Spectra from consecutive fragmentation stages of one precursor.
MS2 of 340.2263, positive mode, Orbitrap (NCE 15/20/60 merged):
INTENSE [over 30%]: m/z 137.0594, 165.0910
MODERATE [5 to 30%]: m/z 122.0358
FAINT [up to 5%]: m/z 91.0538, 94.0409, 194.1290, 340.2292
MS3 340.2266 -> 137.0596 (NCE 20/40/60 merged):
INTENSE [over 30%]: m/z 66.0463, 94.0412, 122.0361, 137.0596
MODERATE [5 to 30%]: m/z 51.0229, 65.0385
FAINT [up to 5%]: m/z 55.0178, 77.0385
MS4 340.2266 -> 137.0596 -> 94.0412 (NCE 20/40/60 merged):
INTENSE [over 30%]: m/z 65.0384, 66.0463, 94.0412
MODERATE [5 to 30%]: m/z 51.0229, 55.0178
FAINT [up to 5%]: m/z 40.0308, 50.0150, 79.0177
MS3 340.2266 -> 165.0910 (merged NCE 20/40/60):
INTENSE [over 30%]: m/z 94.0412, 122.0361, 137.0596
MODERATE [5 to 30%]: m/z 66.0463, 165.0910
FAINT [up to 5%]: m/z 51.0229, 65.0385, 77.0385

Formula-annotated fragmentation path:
C22H30NO2+ -(C14H21N)-> C8H9O2+ -(C2H3O)-> C6H6O+
C22H30NO2+ -(C12H17N)-> C10H13O2+
{"adduct": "[M+H]+", "formula": "C22H29NO2", "smiles": "CCOc1ccc(CNCC2(c3ccccc3)CCCC2)cc1OC"}
